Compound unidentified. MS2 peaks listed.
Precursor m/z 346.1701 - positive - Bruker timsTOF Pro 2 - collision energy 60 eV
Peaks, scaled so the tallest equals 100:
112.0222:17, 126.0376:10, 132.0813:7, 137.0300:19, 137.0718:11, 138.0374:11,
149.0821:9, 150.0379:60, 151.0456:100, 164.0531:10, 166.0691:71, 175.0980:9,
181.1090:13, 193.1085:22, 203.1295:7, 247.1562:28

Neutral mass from [M+H]+: 346.1701 - 1.0073 = 345.1628 Da.
Formula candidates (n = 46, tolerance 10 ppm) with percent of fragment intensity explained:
C17H23N5OS +1.4 ppm, 100%
C14H24FN5O2S -1.9 ppm, 100%
C15H28N3O2PS -3.4 ppm, 78%
C16H27NO5S +5.3 ppm, 81%
C14H27N5OS2 -8.3 ppm, 89%
Rather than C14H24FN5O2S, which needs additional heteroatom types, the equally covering C17H23N5OS is selected (+1.4 ppm, RDBE 9).
Major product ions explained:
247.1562 C13H19N4O+, loss of C4H5NS
193.1085 C9H13N4O+, loss of C8H11NS
166.0691 C9H12NS+, loss of C8H12N4O
151.0456 C8H9NS+, loss of C9H15N4O
150.0379 C8H8NS+, loss of C9H16N4O
137.0300 C7H7NS+, loss of C10H17N4O
112.0222 C5H6NS+, loss of C12H18N4O
Substructures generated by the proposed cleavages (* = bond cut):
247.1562 *C1CCCN(c2cc(N3CCOCC3)ncn2)C1
166.0691 *CCCC(C*)c1nc(C)cs1
112.0222 *C(*)c1nc(C)cs1
Best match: Cc1csc(C2CCCN(c3cc(N4CCOCC4)ncn3)C2)n1 [C17H23N5OS]
